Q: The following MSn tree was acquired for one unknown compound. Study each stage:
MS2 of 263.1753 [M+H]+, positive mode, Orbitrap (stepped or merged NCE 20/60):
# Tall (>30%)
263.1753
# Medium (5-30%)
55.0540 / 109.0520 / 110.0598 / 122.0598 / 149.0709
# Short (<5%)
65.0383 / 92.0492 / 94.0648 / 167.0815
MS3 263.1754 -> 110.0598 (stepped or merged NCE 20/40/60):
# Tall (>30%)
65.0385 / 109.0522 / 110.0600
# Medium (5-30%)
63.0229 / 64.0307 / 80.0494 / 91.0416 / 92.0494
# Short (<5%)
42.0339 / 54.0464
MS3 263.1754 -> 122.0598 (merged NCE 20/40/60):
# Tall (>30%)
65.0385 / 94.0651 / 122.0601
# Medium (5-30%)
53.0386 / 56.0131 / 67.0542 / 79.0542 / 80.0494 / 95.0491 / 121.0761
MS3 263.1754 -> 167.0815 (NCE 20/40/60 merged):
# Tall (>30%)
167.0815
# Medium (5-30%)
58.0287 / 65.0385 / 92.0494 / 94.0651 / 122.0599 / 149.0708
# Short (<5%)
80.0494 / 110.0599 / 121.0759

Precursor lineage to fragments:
C15H23N2O2+ -(C9H15NO)-> C6H8NO+
C15H23N2O2+ -(C7H12)-> C8H11N2O2+
1. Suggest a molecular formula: C15H22N2O2
2. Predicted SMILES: Cc1cc(C(=O)N(C)CC2CCCCC2)cc(=O)[nH]1
